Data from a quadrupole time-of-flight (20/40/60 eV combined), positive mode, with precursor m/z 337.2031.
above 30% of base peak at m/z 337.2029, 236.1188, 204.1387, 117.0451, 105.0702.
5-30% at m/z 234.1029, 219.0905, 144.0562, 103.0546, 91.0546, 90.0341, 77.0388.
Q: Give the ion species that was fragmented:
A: [M+H]+
Q: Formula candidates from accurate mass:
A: C20H24N4O (+2.4 ppm), C19H28O5 (+6.4 ppm), C17H30F2O2S (+7.0 ppm); 25 CHNOPSFCl formulas within 10 ppm
Q: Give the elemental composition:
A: C20H24N4O
Q: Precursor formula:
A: C20H25N4O+
Q: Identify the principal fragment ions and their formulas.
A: 236.1188 C15H14N3+; 234.1029 C15H12N3+; 204.1387 C13H18NO+; 117.0451 C7H5N2+; 105.0702 C8H9+
Q: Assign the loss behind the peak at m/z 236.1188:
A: C5H11NO
Q: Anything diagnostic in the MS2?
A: 91.0546 = benzyl/tropylium, 77.0388 = phenyl
Q: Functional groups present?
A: alcohol, tertiary amine, nitrile, benzene ring, pyridine, pyrrolidine
Q: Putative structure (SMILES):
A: Cc1ccc(C#N)c(NCc2ccccc2CN2CCCC2CO)n1
Q: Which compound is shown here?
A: 2-{[(2-{[2-(hydroxymethyl)pyrrolidin-1-yl]methyl}phenyl)methyl]amino}-6-methylpyridine-3-carbonitrile
